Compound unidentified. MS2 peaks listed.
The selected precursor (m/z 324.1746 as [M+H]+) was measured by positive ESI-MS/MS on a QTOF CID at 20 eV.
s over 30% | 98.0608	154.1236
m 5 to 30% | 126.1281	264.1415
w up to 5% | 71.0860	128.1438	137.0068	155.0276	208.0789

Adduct [M+H]+ -> M = 324.1746 - 1.0073 = 323.1673 Da
Mass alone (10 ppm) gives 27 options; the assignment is C16H25N3O2S, error +1.8 ppm, RDBE 6.
Which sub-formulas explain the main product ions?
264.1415 C15H22NOS+, loss of CH4N2O
208.0789 C11H14NOS+, loss of C5H12N2O
154.1236 C9H16NO+, loss of C7H10N2OS
128.1438 C8H18N+, loss of C8H8N2O2S
126.1281 C8H16N+, loss of C8H10N2O2S
98.0608 C5H8NO+, loss of C11H18N2OS
71.0860 C5H11+, loss of C11H15N3O2S
The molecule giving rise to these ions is CC(C)CCN(C(=O)CC(NC(N)=O)c1cccs1)C1CC1 (C16H25N3O2S).
